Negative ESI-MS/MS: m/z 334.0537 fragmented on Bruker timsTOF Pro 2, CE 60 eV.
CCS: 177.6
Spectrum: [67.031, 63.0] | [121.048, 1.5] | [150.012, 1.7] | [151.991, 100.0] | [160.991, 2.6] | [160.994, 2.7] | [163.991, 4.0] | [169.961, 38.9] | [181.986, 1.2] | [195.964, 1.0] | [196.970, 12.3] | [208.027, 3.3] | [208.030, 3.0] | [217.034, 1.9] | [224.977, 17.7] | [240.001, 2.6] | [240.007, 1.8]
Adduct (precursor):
[M-H]-
Deduce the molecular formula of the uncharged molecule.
C14H14ClN5OS
Proposed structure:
COc1ccc(Cl)cc1-c1nnc(SCCn2cccn2)[nH]1
Molecule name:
3-(5-chloro-2-methoxyphenyl)-5-{[2-(1H-pyrazol-1-yl)ethyl]sulfanyl}-4H-1,2,4-triazole
